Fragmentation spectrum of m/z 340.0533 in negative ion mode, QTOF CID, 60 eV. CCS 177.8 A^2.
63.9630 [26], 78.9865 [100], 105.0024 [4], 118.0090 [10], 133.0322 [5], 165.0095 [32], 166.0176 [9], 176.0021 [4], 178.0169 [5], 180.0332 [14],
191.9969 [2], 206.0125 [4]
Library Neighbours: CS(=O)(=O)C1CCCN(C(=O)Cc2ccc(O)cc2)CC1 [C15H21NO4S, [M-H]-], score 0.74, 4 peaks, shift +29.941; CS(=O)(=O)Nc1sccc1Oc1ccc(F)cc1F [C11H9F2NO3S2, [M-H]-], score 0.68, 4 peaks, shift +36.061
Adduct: [M-H]-
Candidate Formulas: C13H8FN9S (-0.5 ppm), C14H16ClN3O3S (+1.4 ppm), C11H17ClFN3O4S (-1.9 ppm), C13H16N3O4PS (+1.9 ppm), C14H10F3N3O4 (-5.2 ppm); 106 CHNOPSFCl formulas within 10 ppm
Formula: C14H16ClN3O3S
Fragments: 180.0332 C8H7ClN3-, 166.0176 C7H5ClN3-, 133.0322 C5H9O2S-, 78.9865 CH3O2S-, 63.9630 O2S-
Smiles: Cn1c(NC(=O)C2(S(C)(=O)=O)CCC2)nc2c(Cl)cccc21
Name: N-(4-chloro-1-methyl-1H-1,3-benzodiazol-2-yl)-1-methanesulfonylcyclobutane-1-carboxamide
